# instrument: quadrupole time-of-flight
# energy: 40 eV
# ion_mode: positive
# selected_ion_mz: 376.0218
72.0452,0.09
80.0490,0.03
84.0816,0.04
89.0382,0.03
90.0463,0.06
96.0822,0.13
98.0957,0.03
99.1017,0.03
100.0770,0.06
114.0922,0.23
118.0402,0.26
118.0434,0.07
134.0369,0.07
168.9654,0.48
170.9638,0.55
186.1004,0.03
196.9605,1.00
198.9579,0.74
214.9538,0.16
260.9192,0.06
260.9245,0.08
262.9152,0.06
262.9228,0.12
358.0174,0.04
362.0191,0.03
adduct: [M+H]+
neutral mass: 375.0140
precursor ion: C14H19BrNO4S+
fragments: 196.9605 C8H6BrO+; 168.9654 C7H6Br+; 118.0402 C8H6O+
formula: C14H18BrNO4S
rdbe: 6
groups: alcohol; sulfonamide; benzene ring; pyrrolidine; aryl bromide
name: [(3S,4S)-1-[(5-bromo-2,3-dihydro-1-benzofuran-7-yl)sulfonyl]-4-methylpyrrolidin-3-yl]methanol
smiles: CC1CN(S(=O)(=O)c2cc(Br)cc3c2OCC3)CC1CO
